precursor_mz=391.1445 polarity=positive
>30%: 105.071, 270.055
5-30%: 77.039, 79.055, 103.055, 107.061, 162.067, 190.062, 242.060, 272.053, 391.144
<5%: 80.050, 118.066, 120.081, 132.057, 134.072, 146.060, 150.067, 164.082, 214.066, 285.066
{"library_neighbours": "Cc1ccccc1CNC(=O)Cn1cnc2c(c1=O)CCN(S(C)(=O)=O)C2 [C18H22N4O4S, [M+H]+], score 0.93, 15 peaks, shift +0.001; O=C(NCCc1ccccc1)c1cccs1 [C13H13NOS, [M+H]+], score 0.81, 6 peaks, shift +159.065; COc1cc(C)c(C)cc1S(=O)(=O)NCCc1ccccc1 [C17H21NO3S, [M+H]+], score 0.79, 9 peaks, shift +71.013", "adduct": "[M+H]+", "neutral_mass": "390.1362", "candidate_formulas": "C18H22N4O4S (+2.7 ppm), C9H21F3N10S2 (+7.2 ppm), C16H21F3N4O2S (+9.0 ppm); 137 CHNOPSFCl formulas within 10 ppm", "formula": "C18H22N4O4S", "fragments": "190.062 C9H8N3O2+; 162.067 C8H8N3O+; 105.071 C8H9+; 79.055 C6H7+; 77.039 C6H5+", "diagnostic_ions": "77.039 = phenyl", "name": "2-{7-methanesulfonyl-4-oxo-3H,4H,5H,6H,7H,8H-pyrido[3,4-d]pyrimidin-3-yl}-N-[(4-methylphenyl)methyl]acetamide", "smiles": "Cc1ccc(CNC(=O)Cn2cnc3c(c2=O)CCN(S(C)(=O)=O)C3)cc1", "instrument": "Bruker timsTOF Pro 2", "collision_energy": "stepped 20/40/60 eV", "ccs": "201.3"}
